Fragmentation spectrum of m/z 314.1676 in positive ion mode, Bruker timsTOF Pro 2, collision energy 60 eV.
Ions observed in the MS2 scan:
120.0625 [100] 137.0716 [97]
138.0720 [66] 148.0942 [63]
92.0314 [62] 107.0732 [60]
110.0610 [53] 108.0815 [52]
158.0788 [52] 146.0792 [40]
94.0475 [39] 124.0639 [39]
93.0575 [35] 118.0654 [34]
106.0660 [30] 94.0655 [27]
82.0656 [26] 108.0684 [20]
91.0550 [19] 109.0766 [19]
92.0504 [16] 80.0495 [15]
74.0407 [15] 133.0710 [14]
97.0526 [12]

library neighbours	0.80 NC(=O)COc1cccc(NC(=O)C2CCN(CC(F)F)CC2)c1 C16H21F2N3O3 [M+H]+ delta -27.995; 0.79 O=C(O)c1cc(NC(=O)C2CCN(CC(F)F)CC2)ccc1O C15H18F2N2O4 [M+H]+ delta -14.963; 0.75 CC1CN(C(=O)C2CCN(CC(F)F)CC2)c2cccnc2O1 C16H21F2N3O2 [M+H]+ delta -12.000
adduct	[M+H]+
candidate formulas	C15H21F2N3O2 (+0.4 ppm), C10H27N5O2S2 (-0.9 ppm), C11H28N3O3PS (+4.5 ppm); 27 CHNOPSFCl formulas within 10 ppm
formula	C15H21F2N3O2
fragments	158.0788 C8H10F2N+, 148.0942 C7H12F2N+, 146.0792 C7H10F2N+, 120.0625 C5H8F2N+, 107.0732 C7H9N+, 94.0475 C3H6F2N+, 93.0575 C6H7N+, 92.0314 C3H4F2N+
smiles	COc1ccc(NC(=O)C2CCN(CC(F)F)CC2)c(C)n1
